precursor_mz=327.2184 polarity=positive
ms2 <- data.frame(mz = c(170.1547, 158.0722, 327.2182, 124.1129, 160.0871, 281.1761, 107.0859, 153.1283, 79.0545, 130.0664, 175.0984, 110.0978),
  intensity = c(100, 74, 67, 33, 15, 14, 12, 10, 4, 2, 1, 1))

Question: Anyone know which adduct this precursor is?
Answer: [M+H]+
Question: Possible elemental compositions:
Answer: C19H26N4O (+1.4 ppm), C9H24F2N10O (+2.6 ppm), C11H30N6O3S (+3.4 ppm), C13H28F2N4O3 (-5.6 ppm); 21 CHNOPSFCl formulas within 10 ppm
Question: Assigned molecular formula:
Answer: C19H26N4O
Question: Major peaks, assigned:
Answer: 281.1761 C17H21N4+; 170.1547 C10H20NO+; 160.0871 C9H10N3+; 158.0722 C9H8N3+; 153.1283 C10H17O+; 124.1129 C8H14N+; 107.0859 C8H11+; 79.0545 C6H7+
Question: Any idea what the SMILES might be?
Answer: CCOC1CC(NCc2c[nH]nc2-c2cccnc2)C12CCCC2
Question: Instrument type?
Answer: Bruker timsTOF Pro 2
Question: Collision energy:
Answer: 20 eV
Question: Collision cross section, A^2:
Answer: 176.8
